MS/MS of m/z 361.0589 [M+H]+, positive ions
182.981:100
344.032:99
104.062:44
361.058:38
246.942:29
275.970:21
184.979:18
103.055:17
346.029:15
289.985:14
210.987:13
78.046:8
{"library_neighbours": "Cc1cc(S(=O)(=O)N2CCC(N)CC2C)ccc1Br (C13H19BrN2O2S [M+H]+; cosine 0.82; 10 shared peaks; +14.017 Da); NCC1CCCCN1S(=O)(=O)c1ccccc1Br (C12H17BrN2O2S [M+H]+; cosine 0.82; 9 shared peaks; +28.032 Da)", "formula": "C14H21BrN2O2S", "groups": "primary amine; sulfonamide; benzene ring; piperidine; aryl bromide", "smiles": "C1(C)CC(N)CCN1S(=O)(=O)c1cc(C)c(Br)cc1C", "instrument": "Bruker timsTOF Pro 2", "collision_energy": "20/40/60 eV combined", "ccs": "176.9"}
